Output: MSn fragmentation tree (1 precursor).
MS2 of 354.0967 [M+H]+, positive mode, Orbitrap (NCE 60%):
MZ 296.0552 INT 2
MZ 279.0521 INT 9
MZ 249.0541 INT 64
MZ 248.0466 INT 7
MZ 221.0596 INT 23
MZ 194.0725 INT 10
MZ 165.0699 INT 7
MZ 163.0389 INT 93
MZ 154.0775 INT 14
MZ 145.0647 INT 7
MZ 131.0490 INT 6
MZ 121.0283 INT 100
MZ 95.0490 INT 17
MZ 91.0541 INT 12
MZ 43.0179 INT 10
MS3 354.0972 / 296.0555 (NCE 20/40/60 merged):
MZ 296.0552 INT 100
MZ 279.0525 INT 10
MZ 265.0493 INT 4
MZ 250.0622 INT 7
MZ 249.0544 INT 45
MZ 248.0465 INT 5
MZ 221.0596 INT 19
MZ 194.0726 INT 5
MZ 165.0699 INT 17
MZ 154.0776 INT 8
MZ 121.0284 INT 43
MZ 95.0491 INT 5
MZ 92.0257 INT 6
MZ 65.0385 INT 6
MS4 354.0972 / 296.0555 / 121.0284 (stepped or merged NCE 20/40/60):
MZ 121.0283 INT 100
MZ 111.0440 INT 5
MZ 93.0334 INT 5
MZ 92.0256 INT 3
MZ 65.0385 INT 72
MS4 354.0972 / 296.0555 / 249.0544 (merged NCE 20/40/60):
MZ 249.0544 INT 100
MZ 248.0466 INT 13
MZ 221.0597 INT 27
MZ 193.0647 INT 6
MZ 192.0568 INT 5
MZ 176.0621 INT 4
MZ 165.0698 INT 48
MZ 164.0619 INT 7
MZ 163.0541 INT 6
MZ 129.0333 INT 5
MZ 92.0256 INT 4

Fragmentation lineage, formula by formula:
C19H16NO6+, minus C3H6O gives C16H10NO5+, minus C9H5NO3 gives C7H5O2+
C19H16NO6+, minus C3H6O gives C16H10NO5+, minus HNO2 gives C16H9O3+
{"formula": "C19H15NO6", "class": "Phenylpropanoids and polyketides > Coumarins and derivatives > Hydroxycoumarins", "smiles": "CC(=O)CC(c1ccc([N+](=O)[O-])cc1)c1c(O)c2ccccc2oc1=O", "name": "Acenocoumarol"}
